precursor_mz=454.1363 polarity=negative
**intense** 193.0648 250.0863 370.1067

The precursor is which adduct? [M+Cl]-. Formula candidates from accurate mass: C24H25N3O2S (+0.4 ppm), C17H30F4NO2PS (-0.5 ppm), C32H21N (-1.2 ppm); 74 CHNOPSFCl formulas within 5 ppm. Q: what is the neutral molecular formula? C24H25N3O2S. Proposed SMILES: C(CC(c1ccccc1)c1ccccc1)NC(=O)CC1CSc2ncc(C)c(=O)n21. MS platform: Orbitrap ID-X. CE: stepped or merged NCE 15/20/60.
